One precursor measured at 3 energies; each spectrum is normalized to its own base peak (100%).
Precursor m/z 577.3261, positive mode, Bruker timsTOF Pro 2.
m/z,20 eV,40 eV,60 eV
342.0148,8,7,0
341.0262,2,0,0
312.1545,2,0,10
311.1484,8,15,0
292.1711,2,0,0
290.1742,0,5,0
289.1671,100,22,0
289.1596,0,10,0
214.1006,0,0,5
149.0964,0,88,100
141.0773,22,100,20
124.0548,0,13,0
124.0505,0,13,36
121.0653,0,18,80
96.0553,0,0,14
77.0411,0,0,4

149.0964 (C10H13O+) becomes the base peak at high energy, while 289.1671 (C15H21N4O2+) holds that role at low energy.
Q: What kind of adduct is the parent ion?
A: [2M+H]+
Q: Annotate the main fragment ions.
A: 289.1671 C15H21N4O2+, 149.0964 C10H13O+, 141.0773 C5H9N4O+, 124.0505 C5H6N3O+, 121.0653 C8H9O+, 96.0553 C4H6N3+
Q: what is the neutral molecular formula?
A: C15H20N4O2
Q: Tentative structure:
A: c1c(OCC)cccc1C(C)NC(=O)Cc1nc(C)n[nH]1
